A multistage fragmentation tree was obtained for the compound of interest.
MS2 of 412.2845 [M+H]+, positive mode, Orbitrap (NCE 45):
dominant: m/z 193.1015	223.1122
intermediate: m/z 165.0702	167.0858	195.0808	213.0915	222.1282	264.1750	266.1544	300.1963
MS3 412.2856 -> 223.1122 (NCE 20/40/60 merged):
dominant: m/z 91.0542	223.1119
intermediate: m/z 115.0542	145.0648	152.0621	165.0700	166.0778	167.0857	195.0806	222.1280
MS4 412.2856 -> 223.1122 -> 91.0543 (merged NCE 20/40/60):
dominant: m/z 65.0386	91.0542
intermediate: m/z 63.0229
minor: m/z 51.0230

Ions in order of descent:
C26H38NO3+ -(C10H23NO2)-> C16H15O+ -(C9H8O)-> C7H7+
FORMULA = C26H37NO3
SMILES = CC(C)C(=O)Oc1ccc(CO)cc1C(CCN(C(C)C)C(C)C)c1ccccc1
NAME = Fesoterodine
